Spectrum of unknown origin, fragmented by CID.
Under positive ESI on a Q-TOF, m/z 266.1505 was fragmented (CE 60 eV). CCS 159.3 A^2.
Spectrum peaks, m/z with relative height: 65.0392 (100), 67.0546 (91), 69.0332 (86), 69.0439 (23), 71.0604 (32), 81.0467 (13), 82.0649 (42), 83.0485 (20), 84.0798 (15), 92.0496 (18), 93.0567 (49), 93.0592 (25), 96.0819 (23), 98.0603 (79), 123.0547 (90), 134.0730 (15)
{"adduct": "[M+H]+", "neutral_mass": "265.1426", "precursor_ion": "C13H20N3O3+", "fragments": "123.0547 C6H7N2O+; 98.0603 C5H8NO+; 69.0332 C4H5O+; 67.0546 C5H7+; 65.0392 C5H5+", "formula": "C13H19N3O3", "rdbe": "6", "groups": "amide", "smiles": "CCC1(C(=O)N(C)Cc2noc(C3CC3)n2)COC1"}
